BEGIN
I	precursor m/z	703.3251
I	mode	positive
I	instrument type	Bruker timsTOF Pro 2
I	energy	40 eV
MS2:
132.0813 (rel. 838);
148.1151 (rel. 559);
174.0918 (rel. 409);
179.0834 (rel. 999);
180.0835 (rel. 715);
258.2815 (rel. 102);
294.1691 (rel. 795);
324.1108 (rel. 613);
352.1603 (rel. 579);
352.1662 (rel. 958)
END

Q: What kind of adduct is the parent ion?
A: [2M+H]+
Q: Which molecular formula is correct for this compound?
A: C20H21N3O3
Q: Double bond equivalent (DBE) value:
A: 12
Q: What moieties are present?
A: urea; benzene ring
Q: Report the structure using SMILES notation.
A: CC1c2ccccc2CCN1C(=O)NCCn1c(=O)oc2ccccc21
